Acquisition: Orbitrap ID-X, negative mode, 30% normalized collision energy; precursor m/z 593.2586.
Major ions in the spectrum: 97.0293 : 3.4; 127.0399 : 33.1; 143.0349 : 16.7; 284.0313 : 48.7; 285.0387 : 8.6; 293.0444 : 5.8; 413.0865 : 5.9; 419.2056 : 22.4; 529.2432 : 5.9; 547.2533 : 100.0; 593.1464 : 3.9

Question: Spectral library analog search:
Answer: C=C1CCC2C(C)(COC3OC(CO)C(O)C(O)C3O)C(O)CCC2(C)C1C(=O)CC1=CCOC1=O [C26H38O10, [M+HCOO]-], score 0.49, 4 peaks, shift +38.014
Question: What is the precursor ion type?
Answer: [M+HCOO]-
Question: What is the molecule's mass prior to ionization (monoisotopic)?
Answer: 548.2621
Question: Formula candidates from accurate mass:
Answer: C22H44F3N4O2PS2 (+1.6 ppm), C23H38F2N6O5S (+2.1 ppm), C29H40O10 (-3.2 ppm), C25H37ClN8O4 (-4.1 ppm); 179 CHNOPSFCl formulas within 5 ppm
Question: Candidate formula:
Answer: C29H40O10
Question: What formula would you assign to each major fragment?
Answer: 547.2533 C29H39O10-, 419.2056 C23H31O7-, 127.0399 C6H7O3-
Question: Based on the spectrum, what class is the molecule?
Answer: Steroids and steroid derivatives / Steroid lactones
Question: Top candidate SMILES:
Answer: CC1CC(O)C2(O)OC3CC4(C=O)C(CCC5C4CCC4(C)C(O)(C6=CC(=O)OC6)CCC54O)CC3OC2O1
